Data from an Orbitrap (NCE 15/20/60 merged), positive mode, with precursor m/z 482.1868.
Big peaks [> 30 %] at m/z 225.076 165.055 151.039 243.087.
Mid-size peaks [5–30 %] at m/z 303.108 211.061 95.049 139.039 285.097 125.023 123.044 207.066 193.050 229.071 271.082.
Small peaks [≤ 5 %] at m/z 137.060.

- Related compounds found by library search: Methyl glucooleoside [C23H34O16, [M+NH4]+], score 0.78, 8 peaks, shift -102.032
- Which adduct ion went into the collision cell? [M+NH4]+
- Composition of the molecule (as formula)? C19H28O13
- Formula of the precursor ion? C19H32NO13+
- Major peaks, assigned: 303.108 C13H19O8+; 243.087 C11H15O6+; 225.076 C11H13O5+; 211.061 C10H11O5+; 165.055 C9H9O3+; 151.039 C8H7O3+; 139.039 C7H7O3+; 95.049 C6H7O+
- Identify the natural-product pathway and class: Terpenoids > Monoterpenoids > Secoiridoid monoterpenoids
- Annotated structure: COC(=O)C1=COC(OC2OC(CO)C(O)C(O)C2O)C(C(C)OC(C)=O)C1CC(=O)O
- Compound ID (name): Diderroside
- Most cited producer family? Rubiaceae
